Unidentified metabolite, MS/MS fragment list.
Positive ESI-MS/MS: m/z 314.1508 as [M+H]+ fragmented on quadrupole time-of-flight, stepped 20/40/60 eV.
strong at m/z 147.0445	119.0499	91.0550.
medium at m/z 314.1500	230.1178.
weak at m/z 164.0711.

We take [M+H]+, so the intact neutral weighs 314.1508 - 1.0073 = 313.1435 Da.
My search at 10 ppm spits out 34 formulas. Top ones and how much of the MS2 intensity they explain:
C10H19N9OS +0.6 ppm, 100%
C17H19N3O3 +2.8 ppm, 100%
C12H20ClN7O +5.5 ppm, 100%
Fragment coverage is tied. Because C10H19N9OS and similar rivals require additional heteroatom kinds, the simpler C17H19N3O3 is chosen (+2.8 ppm; RDBE 10).
Taking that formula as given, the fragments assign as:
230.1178 C14H16NO2+, loss of C3H4N2O
147.0445 C9H7O2+, loss of C8H13N3O
119.0499 C8H7O+, loss of C9H13N3O2
91.0550 C7H7+, loss of C10H13N3O3; benzyl/tropylium
Fragment-to-structure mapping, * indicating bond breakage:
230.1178 *C1CCCC1NC(=O)c1ccc2c(c1)COC2
147.0445 *C(=O)c1ccc2c(c1)COC2
119.0499 *c1ccc2c(c1)COC2
The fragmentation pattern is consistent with O(c1cn[nH]c1)C1CCCC1NC(=O)c1ccc2c(c1)COC2, formula C17H19N3O3.
